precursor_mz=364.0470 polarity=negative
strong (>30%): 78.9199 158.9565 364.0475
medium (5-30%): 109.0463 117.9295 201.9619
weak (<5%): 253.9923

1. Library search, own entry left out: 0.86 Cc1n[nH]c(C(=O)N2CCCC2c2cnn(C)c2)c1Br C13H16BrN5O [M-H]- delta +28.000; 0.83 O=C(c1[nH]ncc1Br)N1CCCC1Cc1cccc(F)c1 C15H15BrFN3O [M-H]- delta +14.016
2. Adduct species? [M-H]-
3. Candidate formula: C16H17BrFN3O
4. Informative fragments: 78.9199 = bromide
5. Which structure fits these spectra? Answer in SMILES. Cc1n[nH]c(C(=O)NC2(Cc3cccc(F)c3)CCC2)c1Br
6. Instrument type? Bruker timsTOF Pro 2
7. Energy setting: stepped 20/40/60 eV
8. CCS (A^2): 178.7
